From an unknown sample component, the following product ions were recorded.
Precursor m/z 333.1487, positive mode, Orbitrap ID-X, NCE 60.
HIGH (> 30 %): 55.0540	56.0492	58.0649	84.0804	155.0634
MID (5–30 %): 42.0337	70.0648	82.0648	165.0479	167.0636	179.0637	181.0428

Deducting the [M+H]+ adduct from the precursor gives 333.1487 - 1.0073 = 332.1414 Da.
formula_candidates=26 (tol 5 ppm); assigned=C15H20N6OS; error=-1.5 ppm; rdbe=9
Explained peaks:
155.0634 C7H11N2S+, loss of C8H10N4O
84.0804 C5H10N+, loss of C10H11N5OS; tetrahydropyridinium (piperidine type)
82.0648 C5H8N+, loss of C10H13N5OS
70.0648 C4H8N+, loss of C11H13N5OS
58.0649 C3H8N+, loss of C12H13N5OS
56.0492 C3H6N+, loss of C12H15N5OS
55.0540 C4H7+, loss of C11H14N6OS
Which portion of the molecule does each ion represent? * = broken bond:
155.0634 *Nc1nc2c(s1)CCCC2
84.0804 *C1CCNCC1
82.0648 *C1CCNCC1
70.0648 *CCNCC*
Output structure O=C(Nc1nc2c(s1)CCCC2)c1cn(C2CCNCC2)nn1, formula C15H20N6OS.
